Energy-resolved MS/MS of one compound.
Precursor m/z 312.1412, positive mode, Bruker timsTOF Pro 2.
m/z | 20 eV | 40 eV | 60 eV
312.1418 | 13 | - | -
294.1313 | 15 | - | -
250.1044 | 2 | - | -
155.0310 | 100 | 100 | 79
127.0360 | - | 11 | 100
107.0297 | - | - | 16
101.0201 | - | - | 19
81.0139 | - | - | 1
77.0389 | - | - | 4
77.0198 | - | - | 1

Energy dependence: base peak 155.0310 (C8H5F2O+) at low CE -> 127.0360 (C7H5F2+) at high CE.
1. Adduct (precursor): [M+H]+
2. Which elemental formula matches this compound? C16H19F2NO3
3. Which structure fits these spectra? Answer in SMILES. Cc1ccc(C(=O)N2CCCC(CCC(=O)O)C2)c(F)c1F
